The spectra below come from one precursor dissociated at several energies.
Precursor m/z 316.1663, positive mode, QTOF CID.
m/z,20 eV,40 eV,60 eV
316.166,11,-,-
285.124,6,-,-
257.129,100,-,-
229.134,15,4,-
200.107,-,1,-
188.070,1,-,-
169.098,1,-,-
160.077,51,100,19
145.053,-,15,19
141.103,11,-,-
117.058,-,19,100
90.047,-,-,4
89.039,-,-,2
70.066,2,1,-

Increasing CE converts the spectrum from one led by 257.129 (C15H17N2O2+) to one led by 117.058 (C8H7N+).
1. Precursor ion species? [M+H]+
2. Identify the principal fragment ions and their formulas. 257.129 C15H17N2O2+; 229.134 C14H17N2O+; 160.077 C10H10NO+; 145.053 C9H7NO+; 141.103 C7H13N2O+; 117.058 C8H7N+
3. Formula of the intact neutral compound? C17H21N3O3
4. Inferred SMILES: CNC(=O)C1CCCN1C(=O)Cn1ccc2cc(OC)ccc21
